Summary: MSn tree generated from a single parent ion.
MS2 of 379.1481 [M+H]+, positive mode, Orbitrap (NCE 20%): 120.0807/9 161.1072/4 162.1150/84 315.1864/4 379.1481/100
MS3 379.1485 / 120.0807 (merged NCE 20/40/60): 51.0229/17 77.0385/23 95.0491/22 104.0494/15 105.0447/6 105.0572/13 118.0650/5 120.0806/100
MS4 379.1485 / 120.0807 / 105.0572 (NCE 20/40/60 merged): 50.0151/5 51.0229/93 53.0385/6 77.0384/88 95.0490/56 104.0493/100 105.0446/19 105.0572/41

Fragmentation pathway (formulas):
C19H24FN2O3S+, minus C11H14FNO3S gives C8H10N+, minus CH3 gives C7H7N+
FORMULA: C19H23FN2O3S
SMILES: O=S(=O)(CCCOc1ccc(F)cc1)N1CCN(c2ccccc2)CC1
